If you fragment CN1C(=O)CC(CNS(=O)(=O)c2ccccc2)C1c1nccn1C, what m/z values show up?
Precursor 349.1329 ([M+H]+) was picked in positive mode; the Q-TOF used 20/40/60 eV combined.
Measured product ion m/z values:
up to 5%: 192.1139 [C10H14N3O+]; 177.0908; 161.0719 [C9H9N2O+]; 133.0770 [C8H9N2+]
5 to 30%: 318.0915 [C15H16N3O3S+]; 180.1139 [C9H14N3O+]; 149.0737 [C5H13N2OS+]; 141.0013 [C6H5O2S+]; 121.0769 [C7H9N2+]; 110.0609 [C6H8NO+]; 98.0610 [C5H8NO+]; 83.0615 [C4H7N2+]; 77.0397 [C6H5+]
over 30%: 349.1345 [C16H21N4O3S+]
